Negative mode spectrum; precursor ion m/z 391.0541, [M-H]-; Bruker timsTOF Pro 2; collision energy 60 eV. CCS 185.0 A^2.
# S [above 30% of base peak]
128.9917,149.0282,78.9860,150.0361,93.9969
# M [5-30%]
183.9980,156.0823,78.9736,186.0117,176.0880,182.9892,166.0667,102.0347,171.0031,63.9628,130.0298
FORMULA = C15H18ClFN2O5S
PRECURSOR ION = C15H17ClFN2O5S-
FRAGMENTS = 150.0361 C8H5FNO-; 128.9917 C6H3ClF-; 78.9860 CH3O2S-
SMILES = O=S(C)(=O)N1CCC(N(CC(=O)O)C(=O)c2ccc(F)c(Cl)c2)CC1
